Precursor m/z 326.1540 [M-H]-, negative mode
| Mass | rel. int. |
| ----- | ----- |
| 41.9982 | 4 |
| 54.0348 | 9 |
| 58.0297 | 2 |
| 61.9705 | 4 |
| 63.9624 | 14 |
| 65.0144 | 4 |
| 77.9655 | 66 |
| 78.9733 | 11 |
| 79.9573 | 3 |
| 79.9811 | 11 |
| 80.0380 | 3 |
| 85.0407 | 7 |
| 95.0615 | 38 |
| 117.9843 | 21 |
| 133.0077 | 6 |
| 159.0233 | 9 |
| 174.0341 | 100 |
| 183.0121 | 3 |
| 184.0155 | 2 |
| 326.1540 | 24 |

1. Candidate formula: C15H25N3O3S
2. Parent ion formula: C15H24N3O3S-
3. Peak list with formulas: 174.0341 C5H8N3O2S-; 159.0233 C5H7N2O2S-; 95.0615 C5H7N2-; 79.9811 H2NO2S-; 78.9733 HNO2S-; 77.9655 NO2S-; 63.9624 O2S-; 54.0348 C3H4N-
4. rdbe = 5
5. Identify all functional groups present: amide, sulfonamide, pyrazole
6. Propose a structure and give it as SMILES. Cc1nn(C)cc1S(=O)(=O)NC(=O)CC1CCC(C)(C)CC1
7. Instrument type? Orbitrap ID-X, MSn scans merged into one pseudo-MS2
8. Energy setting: NCE 20/40/60 merged
